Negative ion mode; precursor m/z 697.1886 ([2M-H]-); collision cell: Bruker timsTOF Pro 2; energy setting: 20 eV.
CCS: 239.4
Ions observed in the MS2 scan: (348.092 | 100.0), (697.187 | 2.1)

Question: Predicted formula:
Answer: C17H19NO5S
Question: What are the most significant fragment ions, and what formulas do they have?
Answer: 348.092 C17H18NO5S-
